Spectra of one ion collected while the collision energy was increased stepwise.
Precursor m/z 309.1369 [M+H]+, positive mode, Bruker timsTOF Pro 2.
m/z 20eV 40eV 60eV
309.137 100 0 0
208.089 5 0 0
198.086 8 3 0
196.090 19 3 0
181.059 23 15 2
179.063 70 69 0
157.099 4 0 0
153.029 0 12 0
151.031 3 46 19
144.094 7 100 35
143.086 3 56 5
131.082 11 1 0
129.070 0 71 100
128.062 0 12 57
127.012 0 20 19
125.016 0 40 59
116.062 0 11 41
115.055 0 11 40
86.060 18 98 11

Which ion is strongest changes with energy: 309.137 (C16H22ClN2O2+) at the low end, 129.070 (C10H9+) at the high end.
1. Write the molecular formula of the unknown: C16H21ClN2O2
2. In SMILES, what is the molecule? CC1CC1C(NC(=O)C1CNCCO1)c1ccc(Cl)cc1
3. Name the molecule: N-[(4-chlorophenyl)(2-methylcyclopropyl)methyl]morpholine-2-carboxamide
